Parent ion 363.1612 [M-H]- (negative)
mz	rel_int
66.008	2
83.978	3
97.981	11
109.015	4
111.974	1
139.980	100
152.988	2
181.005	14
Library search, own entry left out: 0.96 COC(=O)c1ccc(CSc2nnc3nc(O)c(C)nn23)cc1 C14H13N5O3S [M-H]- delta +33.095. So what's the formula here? C16H24N6O2S. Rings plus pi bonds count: 8. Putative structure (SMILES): Cc1nn2c(SCC3CCN(C(=O)C(C)(C)C)CC3)nnc2nc1O. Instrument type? Bruker timsTOF Pro 2. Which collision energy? 60 eV. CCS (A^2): 195.0.
